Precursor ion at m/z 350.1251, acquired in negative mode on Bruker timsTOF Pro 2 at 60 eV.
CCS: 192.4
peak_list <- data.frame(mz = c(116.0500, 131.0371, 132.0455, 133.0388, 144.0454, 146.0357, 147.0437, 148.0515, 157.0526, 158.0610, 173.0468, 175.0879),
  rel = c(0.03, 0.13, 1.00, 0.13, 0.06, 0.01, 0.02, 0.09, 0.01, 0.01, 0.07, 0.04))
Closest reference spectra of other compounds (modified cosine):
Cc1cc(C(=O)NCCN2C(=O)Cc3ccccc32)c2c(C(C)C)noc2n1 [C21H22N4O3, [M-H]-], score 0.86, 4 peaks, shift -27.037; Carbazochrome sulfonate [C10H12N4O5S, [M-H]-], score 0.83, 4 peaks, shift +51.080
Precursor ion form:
[M-H]-
MONOISOTOPIC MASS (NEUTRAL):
351.1331
Elemental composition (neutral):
C18H17N5O3
Functional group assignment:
amide; lactam; benzene ring; pyridine; pyrazole
Which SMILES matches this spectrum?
Cn1ncc2c(O)c(C(=O)NCCN3C(=O)Cc4ccccc43)cnc21
